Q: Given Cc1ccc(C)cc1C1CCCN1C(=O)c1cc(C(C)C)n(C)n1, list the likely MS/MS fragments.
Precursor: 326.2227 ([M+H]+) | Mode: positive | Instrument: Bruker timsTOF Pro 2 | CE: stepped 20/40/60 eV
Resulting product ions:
108.0685; 72 C6H8N2+ | 129.0702; 41 C10H9+ | 136.0636; 89 C7H8N2O+ | 144.0938; 40 C11H12+ | 151.0872; 999 C8H11N2O+ | 159.1174; 122 C12H15+ | 180.1135; 33 C9H14N3O+ | 326.2237; 351 C20H28N3O+
